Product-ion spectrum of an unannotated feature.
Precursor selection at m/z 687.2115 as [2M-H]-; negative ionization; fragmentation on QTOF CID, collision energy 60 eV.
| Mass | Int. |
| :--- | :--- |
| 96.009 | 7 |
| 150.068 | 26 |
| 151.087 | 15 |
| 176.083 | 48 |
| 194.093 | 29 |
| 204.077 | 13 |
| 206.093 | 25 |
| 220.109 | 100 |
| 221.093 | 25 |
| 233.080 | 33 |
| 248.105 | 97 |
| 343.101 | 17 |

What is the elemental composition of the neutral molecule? C14H15F3N4O3
Structure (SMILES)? O1C(C)Cc2c(C(=O)NCc3cc(C(F)(F)F)no3)n[nH]c2C1C
